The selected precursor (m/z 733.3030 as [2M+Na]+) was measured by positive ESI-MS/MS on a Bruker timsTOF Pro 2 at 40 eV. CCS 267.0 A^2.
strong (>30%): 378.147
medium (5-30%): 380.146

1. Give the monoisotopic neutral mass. 355.1566
2. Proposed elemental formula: C16H25N3O4S
